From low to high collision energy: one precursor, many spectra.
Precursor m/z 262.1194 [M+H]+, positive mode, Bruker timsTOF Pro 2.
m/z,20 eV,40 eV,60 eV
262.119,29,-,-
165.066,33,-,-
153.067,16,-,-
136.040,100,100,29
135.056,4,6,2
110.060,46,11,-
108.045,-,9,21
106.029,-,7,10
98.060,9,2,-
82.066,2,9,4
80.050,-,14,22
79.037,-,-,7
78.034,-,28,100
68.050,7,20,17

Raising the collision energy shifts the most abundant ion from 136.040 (C7H6NO2+) to 78.034 (C5H4N+).
{"fragments": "165.066 C8H9N2O2+; 153.067 C7H9N2O2+; 136.040 C7H6NO2+; 110.060 C6H8NO+; 108.045 C6H6NO+; 80.050 C5H6N+; 78.034 C5H4N+; 68.050 C4H6N+", "formula": "C13H15N3O3", "smiles": "COc1ncccc1C(=O)NCc1c(C)noc1C"}
